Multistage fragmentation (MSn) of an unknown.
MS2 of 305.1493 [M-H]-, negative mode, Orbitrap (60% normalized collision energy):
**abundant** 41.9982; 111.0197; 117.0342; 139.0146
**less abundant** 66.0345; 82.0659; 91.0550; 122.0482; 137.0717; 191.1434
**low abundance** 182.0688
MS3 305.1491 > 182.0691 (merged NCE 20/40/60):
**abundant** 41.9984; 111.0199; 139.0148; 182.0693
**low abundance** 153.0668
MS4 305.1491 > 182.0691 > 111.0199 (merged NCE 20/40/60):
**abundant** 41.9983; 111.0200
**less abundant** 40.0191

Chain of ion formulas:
C16H21N2O4- -(C8H11O)-> C8H10N2O3- -(C4H7O)-> C4H3N2O2-
1. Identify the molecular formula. C16H22N2O4
2. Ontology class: Carboxylic acids and derivatives / Amino acids, peptides, and analogues
3. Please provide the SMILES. N1C(=O)C(O)(Cc2ccccc2)NC(=O)C1(CC(C)C)OC
4. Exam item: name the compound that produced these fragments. Diatretol
5. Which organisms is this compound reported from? Lepista sordida, Clitocybe diatreta
